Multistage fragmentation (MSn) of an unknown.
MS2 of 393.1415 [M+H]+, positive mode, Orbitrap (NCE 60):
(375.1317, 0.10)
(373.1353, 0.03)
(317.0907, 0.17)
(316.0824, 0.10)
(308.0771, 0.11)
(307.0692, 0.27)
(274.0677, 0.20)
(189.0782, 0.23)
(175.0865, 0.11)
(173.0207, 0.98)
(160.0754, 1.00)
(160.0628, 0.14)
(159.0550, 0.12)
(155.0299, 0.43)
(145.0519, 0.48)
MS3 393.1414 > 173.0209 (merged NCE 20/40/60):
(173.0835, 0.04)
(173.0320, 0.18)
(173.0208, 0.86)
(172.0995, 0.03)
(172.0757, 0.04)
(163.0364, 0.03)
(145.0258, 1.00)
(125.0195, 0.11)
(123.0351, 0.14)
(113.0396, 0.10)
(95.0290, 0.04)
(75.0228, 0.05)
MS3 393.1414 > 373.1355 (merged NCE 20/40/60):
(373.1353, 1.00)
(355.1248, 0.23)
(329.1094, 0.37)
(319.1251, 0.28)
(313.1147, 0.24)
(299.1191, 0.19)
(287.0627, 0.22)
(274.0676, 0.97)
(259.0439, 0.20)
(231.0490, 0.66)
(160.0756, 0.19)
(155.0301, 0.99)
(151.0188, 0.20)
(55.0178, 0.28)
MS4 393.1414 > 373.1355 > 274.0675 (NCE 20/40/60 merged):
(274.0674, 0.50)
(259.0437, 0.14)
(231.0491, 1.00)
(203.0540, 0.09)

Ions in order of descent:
C20H20F3N2O3+ -(C12H16N2O2)-> C8H4F3O+
C20H20F3N2O3+ -(FH)-> C20H19F2N2O3+ -(C5H9NO)-> C15H10F2NO2+
Composition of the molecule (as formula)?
C20H19F3N2O3
Suggested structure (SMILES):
COc1ccc(NC(=O)c2cccc(C(F)(F)F)c2)cc1N1CCCCC1=O
